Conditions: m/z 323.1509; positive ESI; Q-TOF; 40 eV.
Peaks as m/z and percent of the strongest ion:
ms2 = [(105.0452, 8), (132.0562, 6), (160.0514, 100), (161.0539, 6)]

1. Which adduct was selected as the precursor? [M+H]+
2. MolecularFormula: C18H18N4O2
3. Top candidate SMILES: n1cccn2nc(C)c(C(=O)N3CCOC(c4ccccc4)C3)c12
